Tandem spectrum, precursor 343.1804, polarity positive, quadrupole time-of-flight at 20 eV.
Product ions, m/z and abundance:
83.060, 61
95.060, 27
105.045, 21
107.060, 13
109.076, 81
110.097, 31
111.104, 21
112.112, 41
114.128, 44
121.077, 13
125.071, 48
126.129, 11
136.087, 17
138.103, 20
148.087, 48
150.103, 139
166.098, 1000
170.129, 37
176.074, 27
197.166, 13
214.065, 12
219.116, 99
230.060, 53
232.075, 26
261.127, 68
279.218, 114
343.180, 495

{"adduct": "[M+H]+", "formula": "C15H26N4O3S", "smiles": "CC1CC(C)CN(S(=O)(=O)N2CCOC(c3cnn(C)c3)C2)C1", "name": "4-[(3,5-dimethylpiperidin-1-yl)sulfonyl]-2-(1-methyl-1H-pyrazol-4-yl)morpholine"}
